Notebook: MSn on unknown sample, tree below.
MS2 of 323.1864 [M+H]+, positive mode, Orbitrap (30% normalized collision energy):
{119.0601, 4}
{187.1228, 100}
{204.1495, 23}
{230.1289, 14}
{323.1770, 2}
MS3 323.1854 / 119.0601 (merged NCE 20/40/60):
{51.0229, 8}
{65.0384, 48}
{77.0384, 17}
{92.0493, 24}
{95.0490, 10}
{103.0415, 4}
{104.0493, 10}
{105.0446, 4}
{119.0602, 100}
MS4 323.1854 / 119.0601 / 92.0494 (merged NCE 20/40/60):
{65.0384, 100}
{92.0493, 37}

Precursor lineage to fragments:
C19H23N4O+, minus C12H16N2O gives C7H7N2+, minus CHN gives C6H6N+
From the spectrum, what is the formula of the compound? C19H22N4O
What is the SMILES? CCC(C)C(NC(=O)Nc1ccccc1)c1nc2ccccc2[nH]1
